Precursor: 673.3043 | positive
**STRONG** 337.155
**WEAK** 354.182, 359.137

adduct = [2M+H]+
neutral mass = 336.1474
formula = C20H20N2O3
precursor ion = C40H41N4O6+
fragments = 337.155 C20H21N2O3+
rdbe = 12
instrument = Bruker timsTOF Pro 2
collision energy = 20 eV
ccs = 248.1
